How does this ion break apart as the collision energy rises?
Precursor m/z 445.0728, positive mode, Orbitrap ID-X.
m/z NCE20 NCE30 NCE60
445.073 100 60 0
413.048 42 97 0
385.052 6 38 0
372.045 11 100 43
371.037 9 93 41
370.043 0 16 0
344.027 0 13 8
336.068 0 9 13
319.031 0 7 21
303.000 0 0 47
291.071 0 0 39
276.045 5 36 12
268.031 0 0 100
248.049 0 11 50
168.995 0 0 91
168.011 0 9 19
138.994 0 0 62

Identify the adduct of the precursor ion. [M+H]+
Fragmentation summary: 413.048 C19H14ClN4O3S+, 385.052 C18H14ClN4O2S+, 371.037 C17H12ClN4O2S+, 370.043 C18H13ClN3O2S+, 344.027 C16H11ClN3O2S+, 291.071 C16H11N4S+, 248.049 C11H10N3O2S+, 168.011 C7H6NO2S+
Formula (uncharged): C20H17ClN4O4S
Elucidated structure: COC(=O)CC1N=C(c2ccc(Cl)cc2)c2c(sc(C(=O)O)c2C)-n2c(C)nnc21
Give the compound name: PROTAC BET-binding moiety 2
